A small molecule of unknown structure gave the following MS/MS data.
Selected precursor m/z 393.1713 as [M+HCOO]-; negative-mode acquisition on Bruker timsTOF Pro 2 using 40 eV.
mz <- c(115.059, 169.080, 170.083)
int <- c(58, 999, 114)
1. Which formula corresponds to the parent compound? C16H24N6OS
2. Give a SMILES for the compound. CC(C)(C)c1nc(CNC(=O)NCCc2nnc3n2CCC3)cs1
